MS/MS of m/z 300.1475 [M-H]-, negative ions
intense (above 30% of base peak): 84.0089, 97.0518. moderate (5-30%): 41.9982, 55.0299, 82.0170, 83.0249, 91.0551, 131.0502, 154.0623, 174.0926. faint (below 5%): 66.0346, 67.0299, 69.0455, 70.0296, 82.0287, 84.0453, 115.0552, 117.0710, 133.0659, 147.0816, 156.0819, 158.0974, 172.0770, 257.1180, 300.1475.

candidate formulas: C9H25Cl2N7 (-0.2 ppm), C7H21ClFN9O (+2.0 ppm), C15H19N5O2 (+3.0 ppm); 10 CHNOPSFCl formulas within 5 ppm
formula: C15H19N5O2
precursor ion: C15H18N5O2-
fragments: 97.0518 C3H5N4-; 84.0089 C3H2NO2-; 55.0299 C2H3N2-
diagnostic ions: 41.9982 = cyanate
smiles: Cn1nncc1NC(=O)N1CC(O)C(Cc2ccccc2)C1
instrument: Orbitrap ID-X
collision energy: NCE 45%
